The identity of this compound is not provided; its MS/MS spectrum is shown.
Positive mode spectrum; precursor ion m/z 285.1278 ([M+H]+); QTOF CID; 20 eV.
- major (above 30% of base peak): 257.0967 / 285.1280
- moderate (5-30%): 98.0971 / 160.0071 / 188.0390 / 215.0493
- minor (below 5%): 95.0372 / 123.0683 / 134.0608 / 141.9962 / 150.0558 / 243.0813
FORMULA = C13H20N2O3S
SMILES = CCOc1ccc(S(=O)(=O)N(C(C)C)C2CC2)cn1
NAME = N-cyclopropyl-6-ethoxy-N-(propan-2-yl)pyridine-3-sulfonamide
